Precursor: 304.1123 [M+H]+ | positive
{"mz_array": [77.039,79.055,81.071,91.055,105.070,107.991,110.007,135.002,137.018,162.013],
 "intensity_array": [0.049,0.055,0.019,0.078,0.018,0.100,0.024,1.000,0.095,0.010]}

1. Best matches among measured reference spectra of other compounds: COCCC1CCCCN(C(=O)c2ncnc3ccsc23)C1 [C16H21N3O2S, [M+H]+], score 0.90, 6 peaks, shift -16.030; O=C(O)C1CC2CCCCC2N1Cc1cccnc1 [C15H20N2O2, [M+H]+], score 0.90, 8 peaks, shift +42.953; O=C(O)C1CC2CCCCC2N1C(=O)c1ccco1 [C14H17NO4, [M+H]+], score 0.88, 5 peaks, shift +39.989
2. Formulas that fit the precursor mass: C23H13N (+0.7 ppm), C7H19ClFN7OS (+1.9 ppm), C15H17N3O2S (+2.9 ppm); 44 CHNOPSFCl formulas within 10 ppm
3. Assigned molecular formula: C15H17N3O2S
4. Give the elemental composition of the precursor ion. C15H18N3O2S+
5. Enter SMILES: O=C(c1ncnc2ccsc12)N1CCCCC12CCOC2
6. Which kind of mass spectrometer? Bruker timsTOF Pro 2
7. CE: 60 eV
